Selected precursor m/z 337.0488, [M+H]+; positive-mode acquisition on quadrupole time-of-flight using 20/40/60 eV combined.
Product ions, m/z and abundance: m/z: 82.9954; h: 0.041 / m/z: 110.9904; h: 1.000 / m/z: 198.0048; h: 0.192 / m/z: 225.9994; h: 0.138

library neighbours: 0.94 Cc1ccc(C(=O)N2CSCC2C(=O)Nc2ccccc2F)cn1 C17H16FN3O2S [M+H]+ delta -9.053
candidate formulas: C11H14Cl2F4N2O (-1.2 ppm), C14H10ClFN4O3 (-3.0 ppm), C15H13FN2O2S2 (+3.8 ppm), C12H9ClF4N4O (+4.2 ppm), C10H14ClN4O5P (+7.4 ppm); 122 CHNOPSFCl formulas within 10 ppm
formula: C15H13FN2O2S2
smiles: C1SCC(C(=O)Nc2ccccc2F)N1C(=O)c1ccsc1
